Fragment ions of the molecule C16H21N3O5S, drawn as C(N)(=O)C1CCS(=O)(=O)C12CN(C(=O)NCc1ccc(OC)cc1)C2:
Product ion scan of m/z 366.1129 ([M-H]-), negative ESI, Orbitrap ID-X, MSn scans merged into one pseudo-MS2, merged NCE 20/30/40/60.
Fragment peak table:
(41.9984 13) [CNO-]; (63.9622 43) [O2S-]; (64.9702 24) [HO2S-]; (90.9859 13) [C2H3O2S-]; (139.0879 7) [C7H11N2O-];
(160.0436 9) [C6H10NO2S-]; (203.0492 100) [C7H11N2O3S-]
